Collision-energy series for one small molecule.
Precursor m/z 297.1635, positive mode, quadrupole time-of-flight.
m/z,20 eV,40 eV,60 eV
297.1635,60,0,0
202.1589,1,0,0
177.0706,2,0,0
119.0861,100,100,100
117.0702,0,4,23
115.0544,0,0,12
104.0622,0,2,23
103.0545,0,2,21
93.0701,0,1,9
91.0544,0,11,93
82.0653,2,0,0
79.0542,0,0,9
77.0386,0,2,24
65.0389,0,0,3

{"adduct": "[M+H]+", "formula": "C15H24N2O2S", "smiles": "Cc1cccc(CN2CCC(NS(C)(=O)=O)CC2)c1C"}
